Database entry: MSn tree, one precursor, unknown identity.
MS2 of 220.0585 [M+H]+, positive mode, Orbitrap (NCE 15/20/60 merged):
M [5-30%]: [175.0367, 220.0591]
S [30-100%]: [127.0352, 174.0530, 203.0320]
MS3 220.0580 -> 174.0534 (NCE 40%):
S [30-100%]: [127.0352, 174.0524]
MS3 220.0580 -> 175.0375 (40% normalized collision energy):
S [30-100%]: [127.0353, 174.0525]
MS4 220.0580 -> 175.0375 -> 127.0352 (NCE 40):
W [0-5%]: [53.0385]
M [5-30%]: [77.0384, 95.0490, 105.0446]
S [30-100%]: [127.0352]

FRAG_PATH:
C9H9F3NO2+ -(CH2O2)-> C8H7F3N+
C9H9F3NO2+ -(CH3NO)-> C8H6F3O+ -(CHFO)-> C7H5F2+
FORMULA	C9H8F3NO2
SMILES	NC(C(=O)O)c1ccc(C(F)(F)F)cc1
